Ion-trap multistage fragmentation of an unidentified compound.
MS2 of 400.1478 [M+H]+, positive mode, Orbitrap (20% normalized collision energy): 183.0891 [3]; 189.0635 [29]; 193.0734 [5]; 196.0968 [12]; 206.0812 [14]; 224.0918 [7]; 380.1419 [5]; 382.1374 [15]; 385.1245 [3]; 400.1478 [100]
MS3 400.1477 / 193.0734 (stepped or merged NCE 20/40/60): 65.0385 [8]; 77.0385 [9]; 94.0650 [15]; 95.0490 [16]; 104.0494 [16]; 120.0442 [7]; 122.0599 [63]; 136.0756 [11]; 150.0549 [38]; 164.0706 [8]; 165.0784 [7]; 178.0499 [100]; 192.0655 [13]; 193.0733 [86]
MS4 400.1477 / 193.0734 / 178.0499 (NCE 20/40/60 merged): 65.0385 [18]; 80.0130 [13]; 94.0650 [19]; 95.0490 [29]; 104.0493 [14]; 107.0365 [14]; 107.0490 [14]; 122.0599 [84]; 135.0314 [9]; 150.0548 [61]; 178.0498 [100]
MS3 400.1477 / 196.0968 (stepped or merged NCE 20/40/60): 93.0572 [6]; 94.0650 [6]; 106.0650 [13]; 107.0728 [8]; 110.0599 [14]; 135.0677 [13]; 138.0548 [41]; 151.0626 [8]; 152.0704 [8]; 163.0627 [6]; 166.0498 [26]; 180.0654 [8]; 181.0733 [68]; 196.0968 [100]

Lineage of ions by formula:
C18H21F3N3O4+, minus C8H10F3N2O gives C10H11NO3+, minus CH3 gives C9H8NO3+
C18H21F3N3O4+, minus C8H7F3N2O gives C10H14NO3+
Formula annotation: C18H20F3N3O4. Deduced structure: COc1cc(NC(=O)Cn2nc(C(F)(F)F)c3c2CCC3)cc(OC)c1OC.
